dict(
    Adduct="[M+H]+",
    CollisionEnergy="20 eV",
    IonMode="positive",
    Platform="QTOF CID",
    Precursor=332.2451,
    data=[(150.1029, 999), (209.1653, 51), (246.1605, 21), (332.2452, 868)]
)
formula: C18H29N5O
groups: amide, tertiary amine, piperazine
smiles: Cc1cnc(C)c(NCCN2CCN(C(=O)C3CCCC3)CC2)n1
